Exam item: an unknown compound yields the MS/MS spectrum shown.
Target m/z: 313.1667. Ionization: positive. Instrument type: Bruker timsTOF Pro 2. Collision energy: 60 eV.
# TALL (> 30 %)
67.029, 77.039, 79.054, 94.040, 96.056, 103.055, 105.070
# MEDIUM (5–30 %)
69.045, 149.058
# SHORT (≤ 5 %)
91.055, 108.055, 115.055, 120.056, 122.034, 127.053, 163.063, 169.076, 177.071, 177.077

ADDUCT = [M+H]+
FORMULA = C17H20N4O2
SMILES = Nc1nccnc1C(=O)N(CCc1ccccc1)C1CCOC1
NAME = 3-amino-N-(oxolan-3-yl)-N-(2-phenylethyl)pyrazine-2-carboxamide
